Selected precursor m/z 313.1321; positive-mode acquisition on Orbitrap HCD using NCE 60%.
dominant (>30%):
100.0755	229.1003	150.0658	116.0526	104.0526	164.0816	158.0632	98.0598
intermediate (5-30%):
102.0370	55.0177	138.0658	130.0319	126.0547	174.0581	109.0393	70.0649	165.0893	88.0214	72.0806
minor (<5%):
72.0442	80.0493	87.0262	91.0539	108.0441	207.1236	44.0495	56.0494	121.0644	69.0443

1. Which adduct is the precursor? [M+H]+
2. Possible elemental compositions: C8H21ClN8OS (+0.2 ppm), C12H22ClFN2O4 (-1.2 ppm), C13H20N4O3S (-2.5 ppm); 18 CHNOPSFCl formulas within 5 ppm
3. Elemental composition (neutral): C13H20N4O3S
4. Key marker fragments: 100.0755 = methylene-morpholinium
5. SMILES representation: Cc1nnc(CN2CCOC(C(=O)N3CCSCC3)C2)o1
